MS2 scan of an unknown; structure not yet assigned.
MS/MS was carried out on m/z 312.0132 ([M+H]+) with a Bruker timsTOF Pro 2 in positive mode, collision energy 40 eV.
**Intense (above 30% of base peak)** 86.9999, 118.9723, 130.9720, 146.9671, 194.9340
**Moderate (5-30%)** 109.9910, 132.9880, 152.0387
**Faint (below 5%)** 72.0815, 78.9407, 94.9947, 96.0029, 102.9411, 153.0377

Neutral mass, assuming [M+H]+: 312.0132 - 1.0073 = 311.0059 Da.
73 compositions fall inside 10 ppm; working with C10H14ClNO4S2 (+2.1 ppm; RDBE 4).
Which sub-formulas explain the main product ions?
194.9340 C5H4ClO2S2+, loss of C5H11NO2
152.0387 C4H10NO3S+, loss of C6H5ClOS
132.9880 C5H6ClS+, loss of C5H9NO4S
130.9720 C5H4ClS+, loss of C5H11NO4S
118.9723 C4H4ClS+, loss of C6H11NO4S
109.9910 CH4NO3S+, loss of C9H11ClOS
72.0815 C4H10N+, loss of C6H5ClO4S2
Observed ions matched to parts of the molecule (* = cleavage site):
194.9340 *S(=O)(=O)c1cc(C)c(Cl)s1
132.9880 *c1cc(C)c(Cl)s1
130.9720 *c1cc(C)c(Cl)s1
118.9723 *c1cc(*)c(Cl)s1
Structure: C(=O)(O)CN(CCC)S(=O)(=O)c1cc(C)c(Cl)s1 (C10H14ClNO4S2).
